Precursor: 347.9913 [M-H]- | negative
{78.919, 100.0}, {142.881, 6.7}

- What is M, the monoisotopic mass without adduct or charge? 348.9983
- Formula: C12H16BrNO4S
- Calculated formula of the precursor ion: C12H15BrNO4S-
- Mass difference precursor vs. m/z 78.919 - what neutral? C12H15NO4S
- Functional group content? carboxylic acid, sulfonamide, benzene ring, aryl bromide
- Assigned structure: CCCN(CC(=O)O)S(=O)(=O)c1cccc(C)c1Br
- MS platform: Bruker timsTOF Pro 2
- Which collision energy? 40 eV
- Collision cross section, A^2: 169.2
